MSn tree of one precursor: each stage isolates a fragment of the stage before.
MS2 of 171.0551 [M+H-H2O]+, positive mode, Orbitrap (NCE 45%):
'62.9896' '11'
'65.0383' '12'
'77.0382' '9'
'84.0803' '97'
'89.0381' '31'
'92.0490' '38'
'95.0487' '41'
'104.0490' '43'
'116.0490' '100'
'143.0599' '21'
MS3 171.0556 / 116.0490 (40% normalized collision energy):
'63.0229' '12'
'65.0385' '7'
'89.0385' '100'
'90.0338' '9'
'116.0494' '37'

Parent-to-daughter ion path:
C10H7N2O+, minus C2HNO gives C8H6N+
State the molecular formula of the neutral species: C10H8N2O2
Structure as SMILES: O=C(O)c1cn(-c2ccccc2)cn1
